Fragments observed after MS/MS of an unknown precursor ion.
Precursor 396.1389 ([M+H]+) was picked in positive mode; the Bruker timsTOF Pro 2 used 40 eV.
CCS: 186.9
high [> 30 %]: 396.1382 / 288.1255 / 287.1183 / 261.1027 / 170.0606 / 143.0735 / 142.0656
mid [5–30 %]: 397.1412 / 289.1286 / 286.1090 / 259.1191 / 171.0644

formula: C21H21N3O3S
groups: amide, sulfonamide, benzene ring, pyridine
smiles: Cc1cc(C(=O)N2CCc3ccc(S(=O)(=O)N(C)C)cc32)c2ccccc2n1
name: N,N-dimethyl-1-(2-methylquinoline-4-carbonyl)-2,3-dihydro-1H-indole-6-sulfonamide
